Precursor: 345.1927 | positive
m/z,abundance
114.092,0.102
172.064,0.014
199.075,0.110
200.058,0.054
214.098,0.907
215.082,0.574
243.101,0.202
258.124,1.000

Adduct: [M+H]+
Candidate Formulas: C17H32Cl2F2 (+1.5 ppm), C18H24N4O3 (+1.7 ppm), C16H26F2N4S (+2.3 ppm), C15H31ClF2N2S (-3.0 ppm); 43 CHNOPSFCl formulas within 10 ppm
Formula: C18H24N4O3
Neutral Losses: C4H9NO (morpholine) to 258.124
Smiles: COc1ccc(C)cc1-n1ccc(C(=O)NCCN2CCOCC2)n1
Name: 1-(2-methoxy-5-methylphenyl)-N-[2-(morpholin-4-yl)ethyl]-1H-pyrazole-3-carboxamide
Instrument: Bruker timsTOF Pro 2
Collision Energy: 40 eV
Ccs: 191.6
